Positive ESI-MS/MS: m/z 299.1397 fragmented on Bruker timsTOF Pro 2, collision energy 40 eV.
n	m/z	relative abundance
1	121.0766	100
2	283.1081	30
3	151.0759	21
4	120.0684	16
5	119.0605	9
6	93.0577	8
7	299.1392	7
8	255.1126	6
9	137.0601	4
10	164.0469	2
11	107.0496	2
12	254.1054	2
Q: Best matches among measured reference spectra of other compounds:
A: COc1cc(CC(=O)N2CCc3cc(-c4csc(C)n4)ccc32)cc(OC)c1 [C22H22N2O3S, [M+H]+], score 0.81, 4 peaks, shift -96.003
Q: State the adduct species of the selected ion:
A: [M+H]+
Q: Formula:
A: C17H18N2O3
Q: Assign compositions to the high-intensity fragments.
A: 283.1081 C16H15N2O3+; 151.0759 C9H11O2+; 121.0766 C7H9N2+; 120.0684 C7H8N2+; 119.0605 C7H7N2+
Q: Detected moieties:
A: amide, methoxy, benzene ring, pyridine
Q: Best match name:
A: 2-(3,4-dimethoxyphenyl)-1-{1H,2H,3H-pyrrolo[2,3-c]pyridin-1-yl}ethan-1-one
Q: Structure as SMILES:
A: c1nccc2c1N(C(=O)Cc1ccc(OC)c(OC)c1)CC2
